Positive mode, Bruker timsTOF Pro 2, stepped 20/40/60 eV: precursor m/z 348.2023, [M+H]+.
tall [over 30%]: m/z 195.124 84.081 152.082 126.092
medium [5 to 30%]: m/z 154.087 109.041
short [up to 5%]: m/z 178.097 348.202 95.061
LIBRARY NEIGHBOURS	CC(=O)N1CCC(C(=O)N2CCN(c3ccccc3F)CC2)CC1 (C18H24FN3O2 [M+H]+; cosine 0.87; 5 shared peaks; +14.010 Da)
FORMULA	C17H25N5O3
FRAGMENTS	195.124 C9H15N4O+; 178.097 C9H12N3O+; 154.087 C8H12NO2+; 152.082 C7H10N3O+; 126.092 C7H12NO+; 109.041 C5H5N2O+; 84.081 C5H10N+
SMILES	c1(N2CCN(C(=O)C(C)(NC(C)=O)C3CC3)CC2)nccc(OC)n1
